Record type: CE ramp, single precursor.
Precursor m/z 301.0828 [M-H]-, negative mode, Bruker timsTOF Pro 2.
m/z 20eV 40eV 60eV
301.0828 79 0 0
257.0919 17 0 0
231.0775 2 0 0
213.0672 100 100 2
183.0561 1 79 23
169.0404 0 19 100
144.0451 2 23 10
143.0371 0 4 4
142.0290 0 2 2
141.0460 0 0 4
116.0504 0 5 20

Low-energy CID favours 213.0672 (C12H9N2O2-), whereas high-energy CID favours 169.0404 (C10H5N2O-).
1. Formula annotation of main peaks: 257.0919 C14H13N2O3-, 213.0672 C12H9N2O2-, 183.0561 C11H7N2O-, 169.0404 C10H5N2O-, 144.0451 C9H6NO-, 116.0504 C8H6N-
2. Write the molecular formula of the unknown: C15H14N2O5
3. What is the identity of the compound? 4-(2-hydroxyquinoline-4-carbonyl)morpholine-2-carboxylic acid
4. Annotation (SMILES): O=C(O)C1CN(C(=O)c2cc(O)nc3ccccc23)CCO1
